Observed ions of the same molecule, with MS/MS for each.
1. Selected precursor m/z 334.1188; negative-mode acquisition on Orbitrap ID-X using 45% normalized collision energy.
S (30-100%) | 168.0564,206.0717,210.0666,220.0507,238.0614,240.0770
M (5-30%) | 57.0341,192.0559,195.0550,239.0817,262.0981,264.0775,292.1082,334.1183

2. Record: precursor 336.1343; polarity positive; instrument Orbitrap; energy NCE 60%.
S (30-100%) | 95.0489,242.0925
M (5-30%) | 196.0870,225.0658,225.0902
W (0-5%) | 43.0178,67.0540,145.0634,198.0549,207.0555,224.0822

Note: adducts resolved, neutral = 335.1261 from 334.1188 as [M-H]-; 335.1270 from 336.1343 as [M+H]+.
{"formula": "C19H17N3O3", "fragments": "from the [M-H]- precursor, 240.0770 C13H10N3O2-, 238.0614 C13H8N3O2-, 220.0507 C13H6N3O-, 210.0666 C12H8N3O-, 206.0717 C13H8N3-", "smiles": "Cc1ccc(CNc2ncnc3ccc(-c4ccc(CO)o4)cc23)o1"}
